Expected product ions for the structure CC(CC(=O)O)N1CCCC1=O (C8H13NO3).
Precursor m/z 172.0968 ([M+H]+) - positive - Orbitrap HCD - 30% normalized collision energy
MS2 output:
peak_mz | I(rel) | Ion
112.075 | 100 | C6H10NO+
69.033 | 13 | C4H5O+
86.060 | 10 | C4H8NO+
154.086 | 4 | C8H12NO2+
